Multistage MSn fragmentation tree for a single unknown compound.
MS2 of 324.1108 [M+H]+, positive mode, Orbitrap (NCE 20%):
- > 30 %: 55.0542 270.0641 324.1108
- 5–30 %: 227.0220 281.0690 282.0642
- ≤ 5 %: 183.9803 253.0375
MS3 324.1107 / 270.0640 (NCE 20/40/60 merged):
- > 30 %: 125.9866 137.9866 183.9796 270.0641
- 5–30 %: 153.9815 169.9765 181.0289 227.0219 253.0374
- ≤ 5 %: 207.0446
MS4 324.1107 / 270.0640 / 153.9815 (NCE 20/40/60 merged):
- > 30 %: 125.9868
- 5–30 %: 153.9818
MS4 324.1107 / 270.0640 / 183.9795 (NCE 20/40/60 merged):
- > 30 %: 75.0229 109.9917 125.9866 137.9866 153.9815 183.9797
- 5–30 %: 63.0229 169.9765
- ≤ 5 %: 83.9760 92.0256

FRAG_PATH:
C15H19ClN3O3+, minus C4H6 gives C11H13ClN3O3+, minus C4H10N3O gives C7H3ClO2+
C15H19ClN3O3+, minus C4H6 gives C11H13ClN3O3+, minus C4H10N2 gives C7H3ClNO3+
1. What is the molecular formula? C15H18ClN3O3
2. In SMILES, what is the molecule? O=C(c1ccc([N+](=O)[O-])cc1Cl)N1CCN(CC2CC2)CC1
